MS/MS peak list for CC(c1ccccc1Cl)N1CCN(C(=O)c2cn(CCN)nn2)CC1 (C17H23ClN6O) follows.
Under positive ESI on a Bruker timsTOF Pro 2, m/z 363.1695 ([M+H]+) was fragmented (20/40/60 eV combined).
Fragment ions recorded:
mass: 77.040; 83.061; 87.092; 103.055; 111.056; 139.032; 225.146; 363.170
Rel. Int.: 14; 5; 22; 69; 50; 100; 81; 56
annotation: C6H5+; C4H7N2+; C4H11N2+; C8H7+; C5H7N2O+; C8H8Cl+; C9H17N6O+; C17H24ClN6O+
Ion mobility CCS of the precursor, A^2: 190.2
